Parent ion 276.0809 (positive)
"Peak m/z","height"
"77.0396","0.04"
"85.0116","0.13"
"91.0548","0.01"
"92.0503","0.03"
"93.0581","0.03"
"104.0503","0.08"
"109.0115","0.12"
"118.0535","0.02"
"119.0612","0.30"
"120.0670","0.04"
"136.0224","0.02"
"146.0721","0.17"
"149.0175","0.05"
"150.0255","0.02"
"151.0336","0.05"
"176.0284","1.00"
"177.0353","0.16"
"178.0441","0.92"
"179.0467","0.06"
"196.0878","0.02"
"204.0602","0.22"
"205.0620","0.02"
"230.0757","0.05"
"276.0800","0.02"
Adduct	[M+H]+
Formula	C13H13N3O2S
Precursor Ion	C13H14N3O2S+
Diagnostic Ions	77.0396 = phenyl
Smiles	CC1CC(Sc2ncn(-c3ccccc3)n2)C(=O)O1
Name	5-methyl-3-[(1-phenyl-1H-1,2,4-triazol-3-yl)sulfanyl]oxolan-2-one
Instrument	Bruker timsTOF Pro 2
Collision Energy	40 eV
Ccs	158.8
